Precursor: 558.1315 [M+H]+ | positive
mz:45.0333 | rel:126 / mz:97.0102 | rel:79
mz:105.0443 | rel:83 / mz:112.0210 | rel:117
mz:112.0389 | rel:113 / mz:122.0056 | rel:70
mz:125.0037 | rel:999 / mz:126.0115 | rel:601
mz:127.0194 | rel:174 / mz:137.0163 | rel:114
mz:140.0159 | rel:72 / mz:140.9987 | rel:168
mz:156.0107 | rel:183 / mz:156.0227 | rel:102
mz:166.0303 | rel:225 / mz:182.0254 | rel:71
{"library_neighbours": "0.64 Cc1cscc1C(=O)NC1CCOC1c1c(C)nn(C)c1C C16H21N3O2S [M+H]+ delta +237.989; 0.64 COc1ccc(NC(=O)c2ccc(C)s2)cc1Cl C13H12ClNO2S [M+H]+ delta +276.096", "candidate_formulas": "C26H28F4NO2PS2 (+1.3 ppm), C21H27N5O9S2 (-1.4 ppm), C16H30ClF6N3O5S2 (+4.1 ppm); 322 CHNOPSFCl formulas within 5 ppm", "formula": "C21H27N5O9S2", "fragments": "166.0303 C6H6N4S+; 156.0107 C6H6NO2S+; 140.9987 C4H3N3OS+; 127.0194 C4H5N3S+; 126.0115 C4H4N3S+; 125.0037 C4H3N3S+; 112.0210 C5H6NS+; 45.0333 C2H5O+", "class": "Lactams / Beta lactams", "groups": "ester, amide, lactam, methoxy, thioether, thiazole", "smiles": "CC(OC(=O)OC(C)C)OC(=O)C1=C(COC)CSC2C(NC(=O)C(=NOC)c3csc(N)n3)C(=O)N12", "name": "cefpodoxime proxetil", "instrument": "Orbitrap ID-X", "collision_energy": "NCE 60"}
